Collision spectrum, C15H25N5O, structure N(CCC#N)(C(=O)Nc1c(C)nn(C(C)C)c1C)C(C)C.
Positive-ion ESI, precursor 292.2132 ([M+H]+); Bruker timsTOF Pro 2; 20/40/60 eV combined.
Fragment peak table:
moz <- c(69.045, 95.061, 96.068, 121.041, 138.067, 180.114, 250.166, 292.213)
i <- c(8, 7, 4, 5, 100, 80, 5, 38)
Ion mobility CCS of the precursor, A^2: 173.9
